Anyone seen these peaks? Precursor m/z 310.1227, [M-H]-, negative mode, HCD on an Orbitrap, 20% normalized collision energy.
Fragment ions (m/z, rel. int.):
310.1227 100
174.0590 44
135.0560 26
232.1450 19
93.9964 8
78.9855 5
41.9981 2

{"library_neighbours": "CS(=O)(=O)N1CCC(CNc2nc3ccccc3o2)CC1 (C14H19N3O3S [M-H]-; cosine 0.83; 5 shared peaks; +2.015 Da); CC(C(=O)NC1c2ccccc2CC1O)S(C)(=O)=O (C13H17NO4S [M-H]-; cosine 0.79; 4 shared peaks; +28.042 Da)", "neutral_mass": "311.1304", "candidate_formulas": "C14H21N3O3S (-1.2 ppm), C14H18F5NO (-2.8 ppm), C14H19ClFN5 (-4.3 ppm); 17 CHNOPSFCl formulas within 5 ppm", "formula": "C14H21N3O3S", "fragments": "232.1450 C13H18N3O-; 174.0590 C7H12NO2S-; 135.0560 C7H7N2O-; 93.9964 CH4NO2S-; 78.9855 CH3O2S-", "diagnostic_ions": "41.9981 = cyanate", "smiles": "Cc1ncccc1C(=O)NCC1CCN(S(C)(=O)=O)CC1"}
